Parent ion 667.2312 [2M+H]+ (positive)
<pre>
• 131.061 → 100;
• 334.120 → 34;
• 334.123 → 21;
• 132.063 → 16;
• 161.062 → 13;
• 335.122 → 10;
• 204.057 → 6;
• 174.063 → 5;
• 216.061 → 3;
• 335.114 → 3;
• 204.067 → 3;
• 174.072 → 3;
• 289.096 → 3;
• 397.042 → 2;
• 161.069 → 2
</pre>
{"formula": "C19H15N3O3", "precursor_ion": "C38H31N6O6+", "fragments": "334.120 C19H16N3O3+, 131.061 C8H7N2+", "groups": "amide, benzene ring, imidazole", "smiles": "Cc1ccc2oc(C(=O)NCc3nc4ccccc4[nH]3)cc(=O)c2c1", "name": "N-[(1H-1,3-benzodiazol-2-yl)methyl]-6-methyl-4-oxo-4H-chromene-2-carboxamide", "instrument": "Bruker timsTOF Pro 2", "collision_energy": "60 eV"}
